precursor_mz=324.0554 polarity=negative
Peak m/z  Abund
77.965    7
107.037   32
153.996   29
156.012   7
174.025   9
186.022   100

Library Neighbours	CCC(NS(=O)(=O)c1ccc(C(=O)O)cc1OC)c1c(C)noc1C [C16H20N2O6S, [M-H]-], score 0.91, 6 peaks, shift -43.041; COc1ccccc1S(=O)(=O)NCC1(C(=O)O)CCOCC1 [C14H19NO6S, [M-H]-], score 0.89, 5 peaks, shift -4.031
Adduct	[M-H]-
Neutral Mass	325.0620
Formula	C14H15NO6S
Groups	carboxylic acid, methoxy, sulfonamide, benzene ring, furan
Smiles	COc1ccc(C(=O)O)cc1S(=O)(=O)NCc1ccoc1C
Instrument	Bruker timsTOF Pro 2
Collision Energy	40 eV
Ccs	192.4
